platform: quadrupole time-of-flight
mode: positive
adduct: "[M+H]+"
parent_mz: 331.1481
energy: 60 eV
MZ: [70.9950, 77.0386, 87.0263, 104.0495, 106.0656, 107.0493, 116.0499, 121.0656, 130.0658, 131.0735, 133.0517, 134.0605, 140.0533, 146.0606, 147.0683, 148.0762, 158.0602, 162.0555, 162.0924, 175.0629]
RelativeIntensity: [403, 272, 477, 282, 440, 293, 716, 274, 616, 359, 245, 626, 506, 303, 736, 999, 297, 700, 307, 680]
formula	C18H22N2O2S
smiles	COc1cccc2c1N(C(=O)c1sc(C(C)C)nc1C)CCC2
name	8-methoxy-1-[4-methyl-2-(propan-2-yl)-1,3-thiazole-5-carbonyl]-1,2,3,4-tetrahydroquinoline
